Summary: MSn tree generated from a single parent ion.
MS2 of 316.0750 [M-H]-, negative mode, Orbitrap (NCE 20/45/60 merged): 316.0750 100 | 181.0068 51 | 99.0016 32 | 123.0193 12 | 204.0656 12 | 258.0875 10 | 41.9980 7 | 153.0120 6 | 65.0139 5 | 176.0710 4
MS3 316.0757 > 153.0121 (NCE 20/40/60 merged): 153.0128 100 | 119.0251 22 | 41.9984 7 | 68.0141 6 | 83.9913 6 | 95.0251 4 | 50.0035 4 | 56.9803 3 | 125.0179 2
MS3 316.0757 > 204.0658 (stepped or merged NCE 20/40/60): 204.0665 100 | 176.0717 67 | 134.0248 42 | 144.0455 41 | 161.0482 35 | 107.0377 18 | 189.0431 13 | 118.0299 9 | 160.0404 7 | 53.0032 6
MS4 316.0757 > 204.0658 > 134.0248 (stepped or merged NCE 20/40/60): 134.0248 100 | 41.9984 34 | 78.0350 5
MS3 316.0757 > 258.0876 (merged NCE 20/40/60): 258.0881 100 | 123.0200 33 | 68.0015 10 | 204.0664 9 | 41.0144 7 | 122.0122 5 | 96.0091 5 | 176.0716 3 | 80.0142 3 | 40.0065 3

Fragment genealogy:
C15H14N3O3S- -(C9H9NO2)-> C6H5N2OS-
C15H14N3O3S- -(C4H4N2S)-> C11H10NO3- -(C4H6O)-> C7H4NO2-
C15H14N3O3S- -(C2H2S)-> C13H12N3O3-
{"formula": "C15H15N3O3S", "smiles": "C(=O)(Nc1nccs1)C1CC(=O)N(c2ccccc2OC)C1"}
